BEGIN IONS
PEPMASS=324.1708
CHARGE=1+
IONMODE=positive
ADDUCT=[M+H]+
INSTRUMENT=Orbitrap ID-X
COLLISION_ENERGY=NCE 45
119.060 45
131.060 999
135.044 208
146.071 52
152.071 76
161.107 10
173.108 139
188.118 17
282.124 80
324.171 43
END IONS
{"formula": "C19H21N3O2", "fragments": "282.124 C16H16N3O2+; 173.108 C11H13N2+; 152.071 C8H10NO2+; 135.044 C8H7O2+; 131.060 C8H7N2+", "smiles": "COc1ccccc1C(=O)NCc1ccc2c(c1)ncn2C(C)C", "name": "2-METHOXY-N-{[1-(PROPAN-2-YL)-1H-1,3-BENZODIAZOL-5-YL]METHYL}BENZAMIDE"}
